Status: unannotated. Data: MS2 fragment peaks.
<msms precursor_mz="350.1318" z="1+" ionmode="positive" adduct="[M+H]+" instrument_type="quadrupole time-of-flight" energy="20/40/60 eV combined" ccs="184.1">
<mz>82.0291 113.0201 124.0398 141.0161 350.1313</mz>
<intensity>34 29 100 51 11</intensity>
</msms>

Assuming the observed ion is [M+H]+, M is 350.1318 - 1.0073 = 349.1245 Da.
Elemental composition C17H17F2N3O3 (+2.1 ppm, RDBE 10), picked from 75 formulas within 10 ppm.
Fragment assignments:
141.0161 C7H3F2O+, loss of C10H15N3O2
124.0398 C6H6NO2+, loss of C11H12F2N2O
113.0201 C6H3F2+, loss of C11H15N3O3
82.0291 C4H4NO+, loss of C13H14F2N2O2
Annotation: Cc1noc(C)c1C(=O)N1CCN(C(=O)c2ccc(F)c(F)c2)CC1, C17H17F2N3O3
